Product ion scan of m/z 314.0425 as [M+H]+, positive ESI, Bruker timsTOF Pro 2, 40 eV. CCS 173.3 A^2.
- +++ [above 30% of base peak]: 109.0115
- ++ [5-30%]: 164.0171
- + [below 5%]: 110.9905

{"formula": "C15H11N3OS2", "fragments": "164.0171 C8H6NOS+", "smiles": "c1csc(-c2cnc(CSc3nc4ccccc4[nH]3)o2)c1"}
